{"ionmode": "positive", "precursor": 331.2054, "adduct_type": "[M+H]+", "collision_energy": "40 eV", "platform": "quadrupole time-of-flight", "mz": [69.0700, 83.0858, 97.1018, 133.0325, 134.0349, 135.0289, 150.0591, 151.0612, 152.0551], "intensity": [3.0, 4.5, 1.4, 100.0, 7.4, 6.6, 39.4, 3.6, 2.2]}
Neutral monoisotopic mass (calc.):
330.1977
Which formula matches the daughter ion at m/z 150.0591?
C5H12NO2S+
Which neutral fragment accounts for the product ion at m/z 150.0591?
C11H19NO
Based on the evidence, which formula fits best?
C16H30N2O3S
Anyone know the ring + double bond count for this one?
3
Structure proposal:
CC(CCC1CCCCC1)NC(=O)NCC1CCS(=O)(=O)C1
What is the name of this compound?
1-(4-cyclohexylbutan-2-yl)-3-[(1,1-dioxo-1lambda6-thiolan-3-yl)methyl]urea
